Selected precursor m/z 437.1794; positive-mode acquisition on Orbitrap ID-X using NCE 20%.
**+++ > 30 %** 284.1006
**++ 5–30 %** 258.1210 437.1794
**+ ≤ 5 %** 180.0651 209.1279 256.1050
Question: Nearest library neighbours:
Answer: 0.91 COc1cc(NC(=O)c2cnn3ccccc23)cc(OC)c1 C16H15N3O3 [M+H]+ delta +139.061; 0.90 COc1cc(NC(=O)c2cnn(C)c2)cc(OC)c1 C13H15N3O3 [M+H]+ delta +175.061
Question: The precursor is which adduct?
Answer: [M+H]+
Question: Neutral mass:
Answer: 436.1722
Question: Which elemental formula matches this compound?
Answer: C21H23F3N4O3
Question: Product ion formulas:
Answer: 284.1006 C13H13F3N3O+; 258.1210 C12H15F3N3+
Question: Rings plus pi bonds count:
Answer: 11
Question: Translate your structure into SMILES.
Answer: COc1cccc(NC(=O)N2CCC3CN(c4ccc(C(F)(F)F)cn4)CC32)c1OC
